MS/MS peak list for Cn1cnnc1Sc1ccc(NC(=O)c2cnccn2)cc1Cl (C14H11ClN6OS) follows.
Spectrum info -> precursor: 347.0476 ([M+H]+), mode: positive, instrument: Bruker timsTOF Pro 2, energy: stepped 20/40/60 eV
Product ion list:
big peaks, above 30% of base peak: m/z 347.048 [C14H12ClN6OS+] / 267.011 [C10H8ClN4OS+] / 79.030 [C4H3N2+]
mid-size peaks, 5-30%: m/z 183.963 [C7H3ClNOS+] / 148.993 / 231.034 [C10H7N4OS+] / 107.025
